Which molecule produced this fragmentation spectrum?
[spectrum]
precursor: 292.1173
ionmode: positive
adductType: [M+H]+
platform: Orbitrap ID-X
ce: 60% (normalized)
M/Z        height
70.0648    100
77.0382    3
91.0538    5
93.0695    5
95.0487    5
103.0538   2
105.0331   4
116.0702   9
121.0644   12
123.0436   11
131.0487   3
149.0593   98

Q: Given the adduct [M+H]+, what is the neutral mass? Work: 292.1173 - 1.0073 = 291.1100 Da.
Considering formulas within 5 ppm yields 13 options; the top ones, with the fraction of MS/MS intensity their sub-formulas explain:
C9H18N5O4P +1.3 ppm, 99%
C13H19F2NO2S -1.5 ppm, 99%
C15H17NO5 -2.2 ppm, 100%
C8H14FN7O4 +3.1 ppm, 100%
C8H17N7O3S -4.6 ppm, 61%
Result: C15H17NO5 (-2.2 ppm, RDBE 8). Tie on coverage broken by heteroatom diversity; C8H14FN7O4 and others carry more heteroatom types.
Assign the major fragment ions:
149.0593 C9H9O2+, loss of C6H9NO3
123.0436 C7H7O2+, loss of C8H11NO3
121.0644 C8H9O+, loss of C7H9NO4
116.0702 C5H10NO2+, loss of C10H8O3
70.0648 C4H8N+, loss of C11H10O5; pyrrolinium (proline/pyrrolidine immonium)
Q: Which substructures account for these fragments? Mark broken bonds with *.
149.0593 *Cc1ccc2c(c1)OCCO2
116.0702 *N1CCCC1C(=O)O
70.0648 *C1CCCN1*
Solution: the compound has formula C15H17NO5 and SMILES O=C(O)C1CCCN1C(=O)Cc1ccc2c(c1)OCCO2.
